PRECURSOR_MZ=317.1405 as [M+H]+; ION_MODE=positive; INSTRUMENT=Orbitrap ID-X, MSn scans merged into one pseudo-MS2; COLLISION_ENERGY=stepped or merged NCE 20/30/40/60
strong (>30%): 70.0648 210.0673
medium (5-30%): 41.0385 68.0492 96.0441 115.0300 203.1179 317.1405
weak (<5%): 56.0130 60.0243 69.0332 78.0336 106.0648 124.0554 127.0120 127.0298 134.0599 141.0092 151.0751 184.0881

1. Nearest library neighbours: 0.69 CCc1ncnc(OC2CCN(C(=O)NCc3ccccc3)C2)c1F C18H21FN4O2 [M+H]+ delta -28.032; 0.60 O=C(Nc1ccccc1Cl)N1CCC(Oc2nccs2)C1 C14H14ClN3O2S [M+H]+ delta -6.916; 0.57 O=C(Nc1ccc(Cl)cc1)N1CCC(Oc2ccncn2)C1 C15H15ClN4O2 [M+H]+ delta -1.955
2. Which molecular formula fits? C16H17FN4O2
3. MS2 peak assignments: 210.0673 C9H9FN3O2+; 203.1179 C12H15N2O+; 184.0881 C8H11FN3O+; 115.0300 C4H4FN2O+; 96.0441 C5H6NO+; 70.0648 C4H8N+; 68.0492 C4H6N+; 41.0385 C3H5+
4. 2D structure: n1cc(F)cnc1OC1CCN(C(=O)Nc2ccc(C)cc2)C1
